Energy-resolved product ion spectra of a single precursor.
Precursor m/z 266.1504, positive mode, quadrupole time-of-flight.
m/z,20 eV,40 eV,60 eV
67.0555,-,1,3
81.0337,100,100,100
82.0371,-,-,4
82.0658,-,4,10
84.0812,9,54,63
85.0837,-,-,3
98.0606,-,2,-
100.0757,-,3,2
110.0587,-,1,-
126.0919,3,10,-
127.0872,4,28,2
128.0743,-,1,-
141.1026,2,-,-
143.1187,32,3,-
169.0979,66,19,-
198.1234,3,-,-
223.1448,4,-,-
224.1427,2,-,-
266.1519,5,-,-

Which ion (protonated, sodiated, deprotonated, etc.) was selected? [M+H]+. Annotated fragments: 169.0979 C8H13N2O2+; 143.1187 C7H15N2O+; 127.0872 C6H11N2O+; 84.0812 C5H10N+; 81.0337 C5H5O+. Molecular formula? C13H19N3O3. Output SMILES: CC(=O)NC1CCCN(C(=O)NCc2ccco2)C1.
